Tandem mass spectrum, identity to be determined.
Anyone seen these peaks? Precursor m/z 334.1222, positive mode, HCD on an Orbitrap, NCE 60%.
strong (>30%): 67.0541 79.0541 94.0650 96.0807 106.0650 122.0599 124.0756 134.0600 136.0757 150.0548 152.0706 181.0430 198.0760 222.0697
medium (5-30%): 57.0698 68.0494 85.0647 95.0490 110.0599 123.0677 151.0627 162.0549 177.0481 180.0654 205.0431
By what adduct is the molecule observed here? [M+H]+. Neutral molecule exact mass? 333.1147. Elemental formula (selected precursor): C16H20N3O3S+. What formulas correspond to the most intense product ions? 181.0430 C8H9N2OS+; 150.0548 C8H8NO2+; 94.0650 C6H8N+. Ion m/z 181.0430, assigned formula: C8H9N2OS+. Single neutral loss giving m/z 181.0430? C8H11NO2. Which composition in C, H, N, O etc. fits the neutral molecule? C16H19N3O3S. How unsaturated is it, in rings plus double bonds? 9. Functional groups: amide; thiazole. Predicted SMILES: O=C(Nc1nc2c(s1)CCCC2)c1coc(C2CCOCC2)n1.
